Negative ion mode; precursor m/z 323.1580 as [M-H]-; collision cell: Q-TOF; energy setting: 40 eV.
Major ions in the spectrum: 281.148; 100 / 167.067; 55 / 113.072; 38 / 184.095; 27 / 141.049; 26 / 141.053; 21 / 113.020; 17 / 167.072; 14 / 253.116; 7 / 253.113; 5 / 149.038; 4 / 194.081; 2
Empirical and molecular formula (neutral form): C17H22F2N2O2
Can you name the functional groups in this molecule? amide, benzene ring, pyrrolidine, aryl fluoride
Which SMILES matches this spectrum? CC(=O)N1CCCC1C(=O)NC(C)CCc1ccc(F)c(F)c1
